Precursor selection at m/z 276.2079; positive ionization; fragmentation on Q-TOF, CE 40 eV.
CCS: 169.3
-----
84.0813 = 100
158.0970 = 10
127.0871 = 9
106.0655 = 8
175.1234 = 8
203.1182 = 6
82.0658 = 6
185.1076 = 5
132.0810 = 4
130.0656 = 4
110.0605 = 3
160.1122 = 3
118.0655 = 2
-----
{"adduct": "[M+H]+", "neutral_mass": "275.1998", "formula": "C16H25N3O", "fragments": "175.1234 C11H15N2+; 158.0970 C11H12N+; 127.0871 C6H11N2O+; 106.0655 C7H8N+; 84.0813 C5H10N+", "diagnostic_ions": "84.0813 = tetrahydropyridinium (piperidine type)", "smiles": "CC(C)(C)NC(=O)N1CCCC(Nc2ccccc2)C1"}
